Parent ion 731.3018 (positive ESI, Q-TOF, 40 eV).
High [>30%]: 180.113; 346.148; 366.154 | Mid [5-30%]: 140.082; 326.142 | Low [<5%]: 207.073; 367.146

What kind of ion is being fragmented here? [2M+H]+. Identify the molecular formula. C17H18F3N5O. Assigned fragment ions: 346.148 C17H18F2N5O+, 180.113 C9H14N3O+. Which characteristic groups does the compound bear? aniline nitrogen, nitrile, benzene ring, trifluoromethyl. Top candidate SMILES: c1(NCCCn2nc3n(c2=O)CCCC3)cc(C#N)ccc1C(F)(F)F.
